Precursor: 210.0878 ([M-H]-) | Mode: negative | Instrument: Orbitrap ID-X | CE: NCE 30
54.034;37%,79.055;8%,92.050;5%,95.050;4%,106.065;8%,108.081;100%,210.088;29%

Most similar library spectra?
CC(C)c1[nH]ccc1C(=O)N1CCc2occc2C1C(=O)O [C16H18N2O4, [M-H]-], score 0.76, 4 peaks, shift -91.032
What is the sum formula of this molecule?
C9H13N3O3
Can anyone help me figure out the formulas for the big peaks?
95.050 C6H7O-; 79.055 C6H7-
Connectivity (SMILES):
Cn1cc(C2OCCCC2C(=O)O)nn1
